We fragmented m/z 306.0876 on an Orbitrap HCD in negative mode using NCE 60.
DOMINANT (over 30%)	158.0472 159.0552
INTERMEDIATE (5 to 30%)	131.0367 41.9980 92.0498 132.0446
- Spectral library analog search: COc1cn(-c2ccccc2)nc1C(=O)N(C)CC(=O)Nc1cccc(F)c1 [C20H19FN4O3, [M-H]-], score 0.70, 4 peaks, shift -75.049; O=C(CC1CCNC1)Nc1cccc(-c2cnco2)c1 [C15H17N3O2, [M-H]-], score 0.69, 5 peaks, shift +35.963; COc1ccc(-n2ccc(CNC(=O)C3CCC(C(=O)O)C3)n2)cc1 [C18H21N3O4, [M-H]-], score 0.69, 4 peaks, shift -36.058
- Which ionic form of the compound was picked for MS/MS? [M-H]-
- Monoisotopic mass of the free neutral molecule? 307.0957
- Candidate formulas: C14H17ClF3NO (-0.7 ppm), C12H13F4N3O2 (+1.6 ppm), C17H13N3O3 (-2.7 ppm); 22 CHNOPSFCl formulas within 5 ppm
- Anyone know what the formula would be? C17H13N3O3
- Likely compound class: Benzenoids > Benzene and substituted derivatives > Anilides
- SMILES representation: Nc1nc2cc3c(cc2cc1C(=O)Nc1ccccc1)OCO3
